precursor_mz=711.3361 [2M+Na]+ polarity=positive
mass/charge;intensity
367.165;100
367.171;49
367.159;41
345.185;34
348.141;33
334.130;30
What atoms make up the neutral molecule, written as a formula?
C19H24N2O4
Instrument:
Bruker timsTOF Pro 2
Which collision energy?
20 eV
CCS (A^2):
261.0
